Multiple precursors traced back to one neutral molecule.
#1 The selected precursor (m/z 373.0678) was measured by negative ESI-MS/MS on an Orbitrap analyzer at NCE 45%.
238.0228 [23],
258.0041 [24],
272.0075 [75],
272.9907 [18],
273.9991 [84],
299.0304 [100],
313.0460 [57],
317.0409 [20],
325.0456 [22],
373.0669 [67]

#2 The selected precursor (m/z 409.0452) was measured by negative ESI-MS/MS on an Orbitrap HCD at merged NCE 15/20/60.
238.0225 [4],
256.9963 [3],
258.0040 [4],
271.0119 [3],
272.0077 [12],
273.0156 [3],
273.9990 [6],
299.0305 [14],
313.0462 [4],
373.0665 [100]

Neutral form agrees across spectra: 374.0751 from 373.0678 as [M-H]-, 374.0758 from 409.0452 as [M+Cl]-.
FORMULA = C15H14ClF3N4O2
SMILES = Cc1[nH]c2c(N3CCOC(CO)C3)c(C#N)c(C(F)(F)F)nc2c1Cl
